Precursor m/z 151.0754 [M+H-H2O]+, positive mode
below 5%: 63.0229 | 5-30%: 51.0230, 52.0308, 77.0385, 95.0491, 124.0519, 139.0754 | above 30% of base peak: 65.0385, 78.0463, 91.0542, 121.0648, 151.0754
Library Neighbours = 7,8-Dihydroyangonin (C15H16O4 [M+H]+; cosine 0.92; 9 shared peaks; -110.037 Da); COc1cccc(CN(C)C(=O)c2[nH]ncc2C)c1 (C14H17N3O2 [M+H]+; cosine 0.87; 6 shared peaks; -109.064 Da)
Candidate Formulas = C9H12O3 (+0.3 ppm), C7H14F2S (+1.5 ppm)
Formula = C9H12O3
Fragments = 121.0648 C8H9O+, 91.0542 C7H7+, 78.0463 C6H6+
Neutral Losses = CH2O (formaldehyde) to 121.0648
Class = Benzene and substituted derivatives / Methoxybenzenes
Smiles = COc1ccc(CO)c(OC)c1
Name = 2,4-Dimethoxybenzyl alcohol
Instrument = Orbitrap ID-X, MSn scans merged into one pseudo-MS2
Collision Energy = merged NCE 20/30/40/60
